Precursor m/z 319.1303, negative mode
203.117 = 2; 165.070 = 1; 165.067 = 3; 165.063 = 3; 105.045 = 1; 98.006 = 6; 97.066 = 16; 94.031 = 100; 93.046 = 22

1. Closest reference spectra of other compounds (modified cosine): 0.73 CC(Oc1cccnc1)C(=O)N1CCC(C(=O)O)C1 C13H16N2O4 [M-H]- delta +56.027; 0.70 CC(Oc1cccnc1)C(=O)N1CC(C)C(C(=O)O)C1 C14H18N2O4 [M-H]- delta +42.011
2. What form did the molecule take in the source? [M-H]-
3. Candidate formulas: C16H20N2O5 (+1.1 ppm), C11H23F3N2O3S (-1.8 ppm), C11H21ClN6O3 (+3.8 ppm), C13H24N2O5S (-9.4 ppm); 46 CHNOPSFCl formulas within 10 ppm
4. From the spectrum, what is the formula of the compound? C16H20N2O5
5. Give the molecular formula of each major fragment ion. 165.067 C8H9N2O2-; 97.066 C6H9O-; 94.031 C5H4NO-
6. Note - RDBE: 8
7. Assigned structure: CC(Oc1cccnc1)C(=O)N1CC2COCCC2(C(=O)O)C1
8. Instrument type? Bruker timsTOF Pro 2
9. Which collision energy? 40 eV
10. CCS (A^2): 176.1
